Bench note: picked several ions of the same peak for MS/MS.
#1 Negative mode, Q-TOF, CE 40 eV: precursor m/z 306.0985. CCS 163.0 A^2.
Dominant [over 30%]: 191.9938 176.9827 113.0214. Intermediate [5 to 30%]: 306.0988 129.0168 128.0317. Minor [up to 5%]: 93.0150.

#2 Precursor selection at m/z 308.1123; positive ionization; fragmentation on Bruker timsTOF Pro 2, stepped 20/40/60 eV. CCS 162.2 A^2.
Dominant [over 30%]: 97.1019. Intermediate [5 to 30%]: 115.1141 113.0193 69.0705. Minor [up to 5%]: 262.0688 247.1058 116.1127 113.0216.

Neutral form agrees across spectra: 307.1058 from 306.0985 as [M-H]-; 307.1050 from 308.1123 as [M+H]+.
Best-fit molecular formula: C13H19F2NO3S. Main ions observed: from the [M+H]+ precursor, 113.0193 C6H3F2+, 97.1019 C7H13+, 69.0705 C5H9+. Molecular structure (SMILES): N(C(CCO)C(C)(C)C)S(=O)(=O)c1ccc(F)c(F)c1.
